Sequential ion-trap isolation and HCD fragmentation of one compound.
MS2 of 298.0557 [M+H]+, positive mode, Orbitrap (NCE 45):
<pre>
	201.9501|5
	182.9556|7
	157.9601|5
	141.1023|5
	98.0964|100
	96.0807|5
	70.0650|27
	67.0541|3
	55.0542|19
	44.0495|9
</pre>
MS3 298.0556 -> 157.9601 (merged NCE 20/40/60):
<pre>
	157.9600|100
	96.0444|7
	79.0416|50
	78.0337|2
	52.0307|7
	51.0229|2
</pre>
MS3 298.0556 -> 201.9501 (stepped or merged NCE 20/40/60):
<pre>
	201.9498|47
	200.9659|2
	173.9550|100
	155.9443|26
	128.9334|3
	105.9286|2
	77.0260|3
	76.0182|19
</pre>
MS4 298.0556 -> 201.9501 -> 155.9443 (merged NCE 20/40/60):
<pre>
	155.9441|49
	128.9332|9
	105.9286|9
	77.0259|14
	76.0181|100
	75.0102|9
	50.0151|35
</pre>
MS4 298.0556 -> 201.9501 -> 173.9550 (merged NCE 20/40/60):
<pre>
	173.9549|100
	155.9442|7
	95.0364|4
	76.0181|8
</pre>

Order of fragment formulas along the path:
C12H17BrN3O+ -(C7H12N2O)-> C5H5BrN+
What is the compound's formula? C12H16BrN3O
What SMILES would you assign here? Brc1cccnc1C(=O)NC1CCN(C)CC1
